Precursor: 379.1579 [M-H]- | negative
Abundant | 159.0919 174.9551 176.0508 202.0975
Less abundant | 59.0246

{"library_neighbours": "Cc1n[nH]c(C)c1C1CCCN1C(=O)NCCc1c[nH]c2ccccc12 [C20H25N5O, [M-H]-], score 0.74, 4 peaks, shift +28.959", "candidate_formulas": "C21H21FN4O2 (+0.8 ppm), C17H30Cl2F4 (-2.3 ppm), C9H24F3N8O3P (-2.5 ppm); 47 CHNOPSFCl formulas within 5 ppm", "formula": "C21H21FN4O2", "fragments": "59.0246 CH3N2O-", "smiles": "O=C(NCCc1c[nH]c2ccccc12)NC1CC(=O)N(c2ccc(F)cc2)C1", "instrument": "Orbitrap ID-X", "collision_energy": "NCE 30%"}
